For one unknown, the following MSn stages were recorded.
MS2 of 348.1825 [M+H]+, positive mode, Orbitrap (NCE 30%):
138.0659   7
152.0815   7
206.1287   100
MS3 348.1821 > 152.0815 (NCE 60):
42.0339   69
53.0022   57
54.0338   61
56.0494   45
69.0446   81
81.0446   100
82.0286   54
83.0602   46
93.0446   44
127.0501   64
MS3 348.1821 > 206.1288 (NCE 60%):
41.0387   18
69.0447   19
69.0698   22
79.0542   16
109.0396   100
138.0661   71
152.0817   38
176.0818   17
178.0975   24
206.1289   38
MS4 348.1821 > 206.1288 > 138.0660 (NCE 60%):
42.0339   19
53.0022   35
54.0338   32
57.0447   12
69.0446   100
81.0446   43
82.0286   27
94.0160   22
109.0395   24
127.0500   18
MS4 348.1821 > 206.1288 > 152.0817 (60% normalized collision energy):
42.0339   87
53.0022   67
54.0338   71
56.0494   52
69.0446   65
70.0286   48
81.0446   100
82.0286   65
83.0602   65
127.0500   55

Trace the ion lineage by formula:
C17H23FN5O2+ -(C10H13FN2O)-> C7H10N3O+
C17H23FN5O2+ -(C6H7FN2O)-> C11H16N3O+ -(C5H8)-> C6H8N3O+
C17H23FN5O2+ -(C6H7FN2O)-> C11H16N3O+ -(C4H6)-> C7H10N3O+
1. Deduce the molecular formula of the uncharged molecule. C17H22FN5O2
2. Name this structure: 2-(4-{[(6-ethyl-5-fluoropyrimidin-4-yl)oxy]methyl}piperidin-1-yl)-4-methoxypyrimidine
3. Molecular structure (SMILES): CCc1ncnc(OCC2CCN(c3nccc(OC)n3)CC2)c1F
